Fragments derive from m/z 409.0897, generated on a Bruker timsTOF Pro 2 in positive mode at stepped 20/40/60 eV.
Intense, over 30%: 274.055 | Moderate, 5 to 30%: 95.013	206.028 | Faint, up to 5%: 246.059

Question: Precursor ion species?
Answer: [M+H]+
Question: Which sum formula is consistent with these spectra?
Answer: C18H20N2O5S2
Question: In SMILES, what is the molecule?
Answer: O=C(Nc1sc2c(c1C(=O)NC1CCS(=O)(=O)C1)CCCC2)c1ccco1
